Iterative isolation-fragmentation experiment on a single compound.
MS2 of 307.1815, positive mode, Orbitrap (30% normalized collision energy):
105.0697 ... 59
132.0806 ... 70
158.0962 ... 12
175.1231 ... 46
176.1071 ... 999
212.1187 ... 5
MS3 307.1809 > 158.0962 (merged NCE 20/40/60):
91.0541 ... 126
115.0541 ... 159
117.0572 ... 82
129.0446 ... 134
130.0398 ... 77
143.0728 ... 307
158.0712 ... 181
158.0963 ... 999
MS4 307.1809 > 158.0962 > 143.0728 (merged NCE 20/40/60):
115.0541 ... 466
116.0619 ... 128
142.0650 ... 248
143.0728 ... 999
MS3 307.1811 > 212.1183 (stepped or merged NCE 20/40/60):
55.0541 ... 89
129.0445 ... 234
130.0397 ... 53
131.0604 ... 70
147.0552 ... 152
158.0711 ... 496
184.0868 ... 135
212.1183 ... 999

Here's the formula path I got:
C20H23N2O+ -(C9H11NO)-> C11H12N+ -(CH3)-> C10H9N+
1. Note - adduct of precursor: [M+H]+
2. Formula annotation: C20H22N2O
3. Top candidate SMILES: Cc1cccc(CC(=O)NCCn2c(C)cc3ccccc32)c1
